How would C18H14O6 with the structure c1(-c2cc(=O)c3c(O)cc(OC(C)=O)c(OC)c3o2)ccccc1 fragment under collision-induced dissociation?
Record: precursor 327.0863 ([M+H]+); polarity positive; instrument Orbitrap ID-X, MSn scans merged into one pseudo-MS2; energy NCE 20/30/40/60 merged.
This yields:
56.0256 | 3
66.0099 | 3
68.9970 | 10
70.0048 | 3
84.0205 | 8
105.0334 | 4
112.0154 | 10
140.0103 | 13
168.0052 | 39
186.0158 | 6
242.0573 | 4 C14H10O4+
253.0494 | 2 C15H9O4+
269.0444 | 2 C15H9O5+
270.0521 | 100 C15H10O5+
285.0757 | 100 C16H13O5+
327.0862 | 6 C18H15O6+
